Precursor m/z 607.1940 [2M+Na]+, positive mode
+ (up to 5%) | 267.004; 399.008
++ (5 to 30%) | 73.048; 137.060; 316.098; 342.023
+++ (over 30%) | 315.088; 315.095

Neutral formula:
C12H15F3N2O3
Report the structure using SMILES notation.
COc1ccc(CN(C)C(=O)NCC(F)(F)F)cc1O
MS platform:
Bruker timsTOF Pro 2
Which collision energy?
20/40/60 eV combined
CCS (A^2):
221.2
